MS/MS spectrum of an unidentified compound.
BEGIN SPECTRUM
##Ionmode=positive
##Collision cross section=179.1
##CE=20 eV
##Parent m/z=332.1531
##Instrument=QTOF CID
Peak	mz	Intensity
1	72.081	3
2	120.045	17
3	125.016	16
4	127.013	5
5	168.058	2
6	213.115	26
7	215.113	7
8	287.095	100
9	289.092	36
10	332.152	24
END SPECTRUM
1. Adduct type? [M+H]+
2. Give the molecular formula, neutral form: C18H22ClN3O
3. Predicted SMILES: C(C(=O)N(CCN(C)C)Cc1ccc(Cl)cc1)c1cccnc1
